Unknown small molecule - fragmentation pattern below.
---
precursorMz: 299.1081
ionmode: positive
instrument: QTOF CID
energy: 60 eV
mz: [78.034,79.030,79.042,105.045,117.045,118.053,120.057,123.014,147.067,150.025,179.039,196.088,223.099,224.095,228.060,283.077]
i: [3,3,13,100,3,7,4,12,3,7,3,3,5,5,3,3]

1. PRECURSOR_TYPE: [M+H]+
2. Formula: C14H14N6S
3. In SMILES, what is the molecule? CC(C)c1nccc(Sc2nnc(-c3ccncc3)[nH]2)n1
4. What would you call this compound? 2-(propan-2-yl)-4-{[5-(pyridin-4-yl)-4H-1,2,4-triazol-3-yl]sulfanyl}pyrimidine
